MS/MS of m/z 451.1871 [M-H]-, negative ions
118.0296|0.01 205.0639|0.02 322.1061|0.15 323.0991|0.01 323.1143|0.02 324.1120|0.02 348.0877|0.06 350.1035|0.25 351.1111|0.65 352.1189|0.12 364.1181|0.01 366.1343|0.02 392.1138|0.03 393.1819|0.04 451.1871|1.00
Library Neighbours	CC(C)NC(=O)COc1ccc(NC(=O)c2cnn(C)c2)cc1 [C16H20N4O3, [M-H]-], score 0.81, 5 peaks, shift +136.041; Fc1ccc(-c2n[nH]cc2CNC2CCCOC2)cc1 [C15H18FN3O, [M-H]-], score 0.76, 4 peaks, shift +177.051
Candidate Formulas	C24H23F3N6 (+1.7 ppm), C18H25F5N6O2 (-3.4 ppm), C26H24N6O2 (-3.8 ppm); 101 CHNOPSFCl formulas within 5 ppm
Formula	C26H24N6O2
Fragments	393.1819 C24H21N6-, 352.1189 C21H14N5O-, 350.1035 C21H12N5O-
Rdbe	18
Smiles	CC(C)NC(=O)COc1cccc(-c2nc(Nc3ccc4[nH]ncc4c3)c3ccccc3n2)c1
Instrument	Orbitrap ID-X
Collision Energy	stepped or merged NCE 20/45/60
